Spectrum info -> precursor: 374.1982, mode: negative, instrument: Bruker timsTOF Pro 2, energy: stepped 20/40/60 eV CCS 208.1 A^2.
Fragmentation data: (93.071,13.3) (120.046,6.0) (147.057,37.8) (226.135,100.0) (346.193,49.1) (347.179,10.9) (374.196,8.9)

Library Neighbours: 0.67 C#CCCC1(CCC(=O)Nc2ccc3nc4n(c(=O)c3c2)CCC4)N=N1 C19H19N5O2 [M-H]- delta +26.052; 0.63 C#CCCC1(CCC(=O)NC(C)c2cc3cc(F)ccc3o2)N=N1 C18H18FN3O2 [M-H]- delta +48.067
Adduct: [M-H]-
Formula: C22H25N5O
Smiles: C#CCCC1(CCC(=O)Nc2cccc(-c3cn4c(n3)C(C)CCC4)c2)N=N1
